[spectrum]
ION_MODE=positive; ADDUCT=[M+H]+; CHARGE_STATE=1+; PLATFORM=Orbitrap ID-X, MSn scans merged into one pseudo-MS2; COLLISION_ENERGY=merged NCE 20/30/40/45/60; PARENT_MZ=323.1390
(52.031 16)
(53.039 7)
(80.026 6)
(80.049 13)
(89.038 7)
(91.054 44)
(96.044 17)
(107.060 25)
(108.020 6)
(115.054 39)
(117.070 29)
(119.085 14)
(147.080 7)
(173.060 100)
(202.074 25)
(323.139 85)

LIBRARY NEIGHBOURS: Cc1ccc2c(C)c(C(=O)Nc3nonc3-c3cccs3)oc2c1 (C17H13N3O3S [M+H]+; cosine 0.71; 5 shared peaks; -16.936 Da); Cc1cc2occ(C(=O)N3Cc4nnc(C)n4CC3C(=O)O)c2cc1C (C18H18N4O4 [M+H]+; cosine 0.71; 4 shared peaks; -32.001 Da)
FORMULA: C19H18N2O3
SMILES: CC(=O)Nc1ccc(NC(=O)c2oc3ccc(C)cc3c2C)cc1
